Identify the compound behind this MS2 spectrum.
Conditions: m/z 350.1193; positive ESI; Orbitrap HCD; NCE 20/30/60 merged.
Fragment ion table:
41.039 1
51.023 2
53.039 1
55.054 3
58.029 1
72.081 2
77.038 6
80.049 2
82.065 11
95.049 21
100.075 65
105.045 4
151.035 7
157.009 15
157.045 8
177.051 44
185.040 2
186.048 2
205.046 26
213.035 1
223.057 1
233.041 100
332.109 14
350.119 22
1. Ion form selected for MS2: [M+H]+
2. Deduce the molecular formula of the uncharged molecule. C18H17F2NO4
3. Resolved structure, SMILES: O=C(c1cc(F)c(Oc2ccccc2)c(F)c1)N1CC(O)CC1CO
